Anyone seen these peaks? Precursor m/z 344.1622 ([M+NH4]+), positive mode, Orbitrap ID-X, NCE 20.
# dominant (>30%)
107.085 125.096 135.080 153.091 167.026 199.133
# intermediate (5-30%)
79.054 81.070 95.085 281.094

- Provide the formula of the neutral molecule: C17H23ClO4
- Key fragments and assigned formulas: 199.133 C11H19O3+; 167.026 C9H8ClO+; 153.091 C9H13O2+; 135.080 C9H11O+; 107.085 C8H11+
- What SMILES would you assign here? CCOC(=O)C1(CCCCCCOc2ccc(Cl)cc2)CO1
- Compound: Etomoxir
